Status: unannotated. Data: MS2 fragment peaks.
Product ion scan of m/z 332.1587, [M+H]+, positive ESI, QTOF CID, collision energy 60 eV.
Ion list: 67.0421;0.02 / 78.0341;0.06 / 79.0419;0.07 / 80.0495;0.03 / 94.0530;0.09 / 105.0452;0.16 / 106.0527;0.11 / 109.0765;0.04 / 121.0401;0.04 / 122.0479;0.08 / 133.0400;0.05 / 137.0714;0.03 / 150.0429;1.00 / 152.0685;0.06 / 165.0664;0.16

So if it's [M+H]+, the molecule itself is 332.1587 - 1.0073 = 331.1514 Da.
Of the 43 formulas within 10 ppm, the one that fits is C15H20F3N3O2 (+2.0 ppm, RDBE 6).
Observed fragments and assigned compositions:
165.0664 C8H9N2O2+, loss of C7H12F3N
152.0685 C6H9F3N+, loss of C9H12N2O2
150.0429 C7H6N2O2+, loss of C8H15F3N
122.0479 C6H6N2O+, loss of C9H15F3NO
106.0527 C6H6N2+, loss of C9H15F3NO2
105.0452 C6H5N2+, loss of C9H16F3NO2
94.0530 C5H6N2+, loss of C10H15F3NO2
79.0419 C5H5N+, loss of C10H16F3N2O2
78.0341 C5H4N+, loss of C10H17F3N2O2
Rough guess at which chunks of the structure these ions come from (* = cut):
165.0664 *C(=O)Nc1cc(C)cnc1OC
106.0527 *Nc1cc(C)cnc1*
105.0452 *Nc1cc(C)cnc1*
Compound: COc1ncc(C)cc1NC(=O)N1CCC(C(F)(F)F)C1(C)C; Formula: C15H20F3N3O2
